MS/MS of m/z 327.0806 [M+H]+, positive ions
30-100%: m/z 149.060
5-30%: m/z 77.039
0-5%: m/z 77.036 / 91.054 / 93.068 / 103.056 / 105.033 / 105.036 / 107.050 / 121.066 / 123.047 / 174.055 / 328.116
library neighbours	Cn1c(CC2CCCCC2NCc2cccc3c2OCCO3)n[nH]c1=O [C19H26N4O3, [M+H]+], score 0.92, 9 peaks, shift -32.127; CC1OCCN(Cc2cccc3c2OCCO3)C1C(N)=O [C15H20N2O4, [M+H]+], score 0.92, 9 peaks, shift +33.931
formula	C14H15FN2O4S
precursor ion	C14H16FN2O4S+
fragments	77.039 C6H5+
smiles	N#Cc1cc(F)ccc1CS(=O)(=O)N1CCCCC1C(=O)O
instrument	Bruker timsTOF Pro 2
collision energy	stepped 20/40/60 eV
ccs	176.6
